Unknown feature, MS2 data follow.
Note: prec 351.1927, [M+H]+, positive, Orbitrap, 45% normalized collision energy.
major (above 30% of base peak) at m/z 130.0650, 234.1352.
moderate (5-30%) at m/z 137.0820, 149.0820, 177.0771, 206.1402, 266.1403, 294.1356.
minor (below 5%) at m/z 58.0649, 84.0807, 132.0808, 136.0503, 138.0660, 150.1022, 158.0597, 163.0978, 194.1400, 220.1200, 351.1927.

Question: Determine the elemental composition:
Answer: C19H22N6O
Question: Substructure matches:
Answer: amide, tertiary amine, aniline nitrogen, benzene ring, indole, piperazine, pyrimidine
Question: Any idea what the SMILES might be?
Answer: n1cnc(N2CCN(C)CC2)cc1NC(=O)Cn1ccc2ccccc21
